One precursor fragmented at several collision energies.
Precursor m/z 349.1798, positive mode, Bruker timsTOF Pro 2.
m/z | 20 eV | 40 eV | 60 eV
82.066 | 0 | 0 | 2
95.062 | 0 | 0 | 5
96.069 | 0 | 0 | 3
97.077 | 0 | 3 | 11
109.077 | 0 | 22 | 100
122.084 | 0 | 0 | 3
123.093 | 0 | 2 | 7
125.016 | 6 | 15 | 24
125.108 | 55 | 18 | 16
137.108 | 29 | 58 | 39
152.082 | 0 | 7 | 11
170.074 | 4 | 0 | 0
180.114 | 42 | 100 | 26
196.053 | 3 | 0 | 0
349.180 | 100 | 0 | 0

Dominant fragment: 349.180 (C18H26ClN4O+) at low energy, 109.077 (C6H9N2+) at high energy.
Adduct: [M+H]+
Fragments: 180.114 C9H14N3O+, 152.082 C7H10N3O+, 137.108 C8H13N2+, 125.108 C7H13N2+, 125.016 C7H6Cl+, 109.077 C6H9N2+, 97.077 C5H9N2+
Formula: C18H25ClN4O
Smiles: CCN(Cc1ccccc1Cl)C(=O)NCc1c(C)nn(CC)c1C
